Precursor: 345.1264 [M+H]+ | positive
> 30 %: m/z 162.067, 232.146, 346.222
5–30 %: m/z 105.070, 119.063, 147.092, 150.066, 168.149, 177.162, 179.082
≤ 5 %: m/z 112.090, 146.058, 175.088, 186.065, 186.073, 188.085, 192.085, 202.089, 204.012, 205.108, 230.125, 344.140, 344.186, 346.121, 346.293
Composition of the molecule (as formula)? C18H20N2O3S. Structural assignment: Cc1cccc(CS(=O)(=O)NCCN2C(=O)Cc3ccccc32)c1. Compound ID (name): 1-(3-methylphenyl)-N-[2-(2-oxo-2,3-dihydro-1H-indol-1-yl)ethyl]methanesulfonamide. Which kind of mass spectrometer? Bruker timsTOF Pro 2. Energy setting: stepped 20/40/60 eV. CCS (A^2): 246.4.
